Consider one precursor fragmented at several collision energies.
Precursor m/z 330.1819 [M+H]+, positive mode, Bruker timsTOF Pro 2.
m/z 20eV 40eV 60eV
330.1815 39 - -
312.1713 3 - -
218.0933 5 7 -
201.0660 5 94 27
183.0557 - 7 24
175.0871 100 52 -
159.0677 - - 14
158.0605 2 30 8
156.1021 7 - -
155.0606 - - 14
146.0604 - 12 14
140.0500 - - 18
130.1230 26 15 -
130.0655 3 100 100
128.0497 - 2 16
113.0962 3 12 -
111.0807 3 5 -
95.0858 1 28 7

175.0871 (C10H11N2O+) is most intense at low collision energy but is overtaken by 130.0655 (C9H8N+) at high collision energy.
Best-fit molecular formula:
C18H23N3O3
Translate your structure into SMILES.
O=C(NCCC1CCCCO1)NCc1cc(=O)[nH]c2ccccc12
